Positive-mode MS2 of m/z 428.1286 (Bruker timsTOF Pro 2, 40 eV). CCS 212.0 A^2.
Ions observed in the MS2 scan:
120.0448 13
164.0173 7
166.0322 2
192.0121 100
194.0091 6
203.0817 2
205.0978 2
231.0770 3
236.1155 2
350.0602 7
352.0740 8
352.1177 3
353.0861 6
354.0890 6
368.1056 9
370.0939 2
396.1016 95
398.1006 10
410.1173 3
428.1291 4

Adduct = [M+H]+
Formula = C21H21N3O5S
Neutral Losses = CH4O (methanol) to 396.1016
Smiles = COC(=O)c1cc(N2CCOCC2)ccc1NC(=O)c1csc(-c2ccc(C)o2)n1
